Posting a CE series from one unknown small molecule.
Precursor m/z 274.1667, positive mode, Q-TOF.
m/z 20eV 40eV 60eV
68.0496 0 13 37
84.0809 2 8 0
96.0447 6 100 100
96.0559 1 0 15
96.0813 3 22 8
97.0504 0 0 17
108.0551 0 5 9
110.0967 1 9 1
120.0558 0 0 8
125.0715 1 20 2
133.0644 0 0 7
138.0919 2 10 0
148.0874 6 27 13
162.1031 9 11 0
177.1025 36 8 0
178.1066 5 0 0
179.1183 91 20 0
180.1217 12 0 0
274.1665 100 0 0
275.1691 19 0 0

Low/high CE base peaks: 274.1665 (C14H20N5O+) / 96.0447 (C5H6NO+).
ADDUCT	[M+H]+
FRAGMENTS	179.1183 C10H15N2O+, 177.1025 C10H13N2O+, 162.1031 C9H12N3+, 148.0874 C8H10N3+, 138.0919 C8H12NO+, 125.0715 C6H9N2O+, 96.0813 C6H10N+, 96.0559 C4H6N3+
FORMULA	C14H19N5O
NAME	N-{1-[(3-methyl-1,2-oxazol-5-yl)methyl]piperidin-4-yl}pyridazin-3-amine
SMILES	Cc1cc(CN2CCC(Nc3cccnn3)CC2)on1
